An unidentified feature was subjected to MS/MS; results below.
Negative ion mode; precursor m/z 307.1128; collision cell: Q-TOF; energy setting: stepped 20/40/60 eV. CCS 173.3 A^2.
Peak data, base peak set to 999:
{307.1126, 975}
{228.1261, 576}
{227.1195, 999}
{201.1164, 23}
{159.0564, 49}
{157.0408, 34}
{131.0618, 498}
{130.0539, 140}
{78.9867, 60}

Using [M-H]-, the arithmetic 307.1128 + 1.0073 gives 308.1201 Da for M.
10 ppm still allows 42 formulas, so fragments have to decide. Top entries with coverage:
C15H20N2O3S +2.0 ppm, 97%
C10H15F3N6O2 -2.5 ppm, 70%
C11H19F2N4O2P -4.2 ppm, 72%
C7H19ClF2N6O3 +8.3 ppm, 71%
C15H17FN2O4 +9.2 ppm, 97%
Both C15H20N2O3S and C15H17FN2O4 account for the product ions equally. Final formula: C15H20N2O3S (+2.0 ppm, RDBE 7).
Interpreting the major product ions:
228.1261 C14H16N2O-, loss of CH3O2S
227.1195 C14H15N2O-, loss of CH4O2S
131.0618 C8H7N2-, loss of C7H12O3S
130.0539 C8H6N2-, loss of C7H13O3S
78.9867 CH3O2S-, loss of C14H16N2O
Substructure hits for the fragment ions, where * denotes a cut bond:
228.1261 *N1CCc2c(NC(=O)C(C)C3CC3)cccc21
227.1195 *N1CCc2c(NC(=O)C(C)C3CC3)cccc21
131.0618 *Nc1cccc2c1CCN2*
130.0539 *Nc1cccc2c1CCN2*
Compound: CC(C(=O)Nc1cccc2c1CCN2S(C)(=O)=O)C1CC1; Formula: C15H20N2O3S
Mirror-image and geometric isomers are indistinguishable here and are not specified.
